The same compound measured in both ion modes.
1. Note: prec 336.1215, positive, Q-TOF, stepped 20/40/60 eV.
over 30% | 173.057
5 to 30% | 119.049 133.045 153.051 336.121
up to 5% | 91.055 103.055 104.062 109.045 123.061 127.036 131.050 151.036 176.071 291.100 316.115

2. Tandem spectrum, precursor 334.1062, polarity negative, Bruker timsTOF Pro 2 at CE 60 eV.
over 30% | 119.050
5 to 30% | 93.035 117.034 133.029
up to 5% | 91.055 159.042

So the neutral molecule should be 335.1142 from 336.1215 as [M+H]+, 335.1135 from 334.1062 as [M-H]-.
- Molecular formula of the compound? C18H16F3NO2
- Which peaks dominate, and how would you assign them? from the [M-H]- precursor, 133.029 C8H5O2-; 119.050 C8H7O-; 117.034 C8H5O-; 91.055 C7H7-
- Translate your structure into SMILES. Cc1cc(C(F)(F)F)ccc1CNC(=O)C1COc2ccccc21
